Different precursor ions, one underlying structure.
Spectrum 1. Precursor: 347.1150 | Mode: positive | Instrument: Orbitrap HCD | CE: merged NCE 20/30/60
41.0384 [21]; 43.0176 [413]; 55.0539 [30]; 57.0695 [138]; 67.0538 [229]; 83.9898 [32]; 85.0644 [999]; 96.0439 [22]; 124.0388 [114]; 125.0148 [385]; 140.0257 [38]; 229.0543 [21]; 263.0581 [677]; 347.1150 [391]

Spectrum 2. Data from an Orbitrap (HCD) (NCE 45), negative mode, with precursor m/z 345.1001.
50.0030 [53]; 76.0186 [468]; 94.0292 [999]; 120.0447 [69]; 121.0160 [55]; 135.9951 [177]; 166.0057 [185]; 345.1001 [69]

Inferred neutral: 346.1077 from 347.1150 as [M+H]+, 346.1074 from 345.1001 as [M-H]-
- Provide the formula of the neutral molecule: C18H19ClN2O3
- What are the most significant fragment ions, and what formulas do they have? from the [M+H]+ precursor, 263.0581 C13H12ClN2O2+; 125.0148 C7H6Cl+; 85.0644 C5H9O+; 67.0538 C5H7+; 43.0176 C2H3O+
- Can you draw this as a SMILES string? C(=O)(NCc1ccc(Cl)cc1)c1ccc(OCC2CCCO2)nc1
